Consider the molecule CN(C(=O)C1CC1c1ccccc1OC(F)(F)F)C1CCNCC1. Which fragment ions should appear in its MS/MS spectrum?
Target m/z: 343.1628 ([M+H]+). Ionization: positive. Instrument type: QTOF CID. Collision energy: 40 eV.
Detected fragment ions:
abundant (30-100%) | 84.081 229.048 115.055 143.050
less abundant (5-30%) | 211.038 201.053 145.046 260.090 115.124 239.044 135.061 209.041 163.056
low abundance (0-5%) | 174.094 133.046 82.066
CCS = 174.4
